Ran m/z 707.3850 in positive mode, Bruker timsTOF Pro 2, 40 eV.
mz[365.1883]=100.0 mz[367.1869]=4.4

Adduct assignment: [2M+Na]+. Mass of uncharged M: 342.1977. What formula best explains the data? C17H30N2O3S.
